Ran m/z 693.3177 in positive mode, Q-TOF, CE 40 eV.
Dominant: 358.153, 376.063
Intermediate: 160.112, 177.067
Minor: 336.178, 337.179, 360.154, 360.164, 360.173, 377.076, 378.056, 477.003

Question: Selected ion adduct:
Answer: [2M+Na]+
Question: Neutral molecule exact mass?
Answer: 335.1634
Question: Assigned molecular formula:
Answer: C20H21N3O2
Question: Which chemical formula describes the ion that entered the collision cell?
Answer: C40H42N6NaO4+
Question: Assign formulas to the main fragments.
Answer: 358.153 C20H21N3NaO2+, 177.067 C9H9N2O2+, 160.112 C11H14N+
Question: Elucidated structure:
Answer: COc1ccccc1-c1nnc(CNc2cccc3c2CCCC3)o1
